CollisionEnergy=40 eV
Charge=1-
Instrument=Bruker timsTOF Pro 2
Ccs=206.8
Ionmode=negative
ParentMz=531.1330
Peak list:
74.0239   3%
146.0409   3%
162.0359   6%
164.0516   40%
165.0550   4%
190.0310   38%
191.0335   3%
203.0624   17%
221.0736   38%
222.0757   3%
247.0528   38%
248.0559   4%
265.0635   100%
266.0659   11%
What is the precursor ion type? [2M-H]-. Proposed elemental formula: C12H11FN2O4. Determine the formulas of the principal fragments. 265.0635 C12H10FN2O4-; 247.0528 C12H8FN2O3-; 221.0736 C11H10FN2O2-; 203.0624 C11H8FN2O-; 190.0310 C10H5FNO2-; 164.0516 C9H7FNO-; 162.0359 C9H5FNO-; 146.0409 C9H5FN-. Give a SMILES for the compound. O=C(O)CNC(=O)C1CC(=O)Nc2cc(F)ccc21. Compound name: 2-[(7-fluoro-2-oxo-1,2,3,4-tetrahydroquinolin-4-yl)formamido]acetic acid.
